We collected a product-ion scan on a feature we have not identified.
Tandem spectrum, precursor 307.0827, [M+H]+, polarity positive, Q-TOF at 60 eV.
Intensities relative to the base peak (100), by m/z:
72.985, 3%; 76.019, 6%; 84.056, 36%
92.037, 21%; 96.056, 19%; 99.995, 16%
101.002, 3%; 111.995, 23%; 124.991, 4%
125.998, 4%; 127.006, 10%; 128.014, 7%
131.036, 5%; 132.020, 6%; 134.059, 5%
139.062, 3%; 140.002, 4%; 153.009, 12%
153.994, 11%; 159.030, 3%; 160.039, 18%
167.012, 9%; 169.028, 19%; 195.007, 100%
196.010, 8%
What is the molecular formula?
C11H11ClN8O
Compound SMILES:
n1(C)cnnc1CNC(=O)Nc1nc2cc(Cl)ccn2n1
